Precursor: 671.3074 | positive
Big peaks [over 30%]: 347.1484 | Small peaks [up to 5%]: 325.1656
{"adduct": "[2M+Na]+", "neutral_mass": "324.1586", "formula": "C18H20N4O2", "fragments": "347.1484 C18H20N4NaO2+", "instrument": "Bruker timsTOF Pro 2", "collision_energy": "40 eV", "ccs": "272.5"}
